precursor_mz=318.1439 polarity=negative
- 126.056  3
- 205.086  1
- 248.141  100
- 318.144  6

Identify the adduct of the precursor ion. [M-H]-
Which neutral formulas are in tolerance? C14H20F3N3O2 (+1.3 ppm), C10H22N7O3P (-3.1 ppm), C13H25ClF3NO2 (-4.4 ppm), C12H19F6N3 (+9.0 ppm); 31 CHNOPSFCl formulas within 10 ppm
Identify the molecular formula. C14H20F3N3O2
PRECURSOR_FORMULA: C14H19F3N3O2-
SMILES: CC(C)C(NC(=O)c1cc(C2CC2)n(C)n1)C(O)C(F)(F)F
Instrument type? Bruker timsTOF Pro 2
Collision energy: 20 eV
Collision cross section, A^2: 172.7
